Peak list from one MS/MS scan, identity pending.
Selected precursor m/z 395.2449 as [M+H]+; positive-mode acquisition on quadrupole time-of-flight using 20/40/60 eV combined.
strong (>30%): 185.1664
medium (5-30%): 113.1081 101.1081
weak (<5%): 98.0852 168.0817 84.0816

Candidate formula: C23H30N4O2. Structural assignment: CC1CN(C2CCOCC2)CCN1C(=O)NCc1cccc(-c2cccnc2)c1. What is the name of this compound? (2S)-2-methyl-4-(oxan-4-yl)-N-{[3-(pyridin-3-yl)phenyl]methyl}piperazine-1-carboxamide.
